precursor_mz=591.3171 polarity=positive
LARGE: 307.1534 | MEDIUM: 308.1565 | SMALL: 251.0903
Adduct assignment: [2M+Na]+. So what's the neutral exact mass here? 284.1637. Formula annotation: C16H20N4O. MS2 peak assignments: 307.1534 C16H20N4NaO+. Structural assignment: CC(C)(C)n1nc(C(=O)Nc2ccccn2)cc1C1CC1. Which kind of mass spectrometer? Bruker timsTOF Pro 2. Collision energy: stepped 20/40/60 eV. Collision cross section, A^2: 264.6.
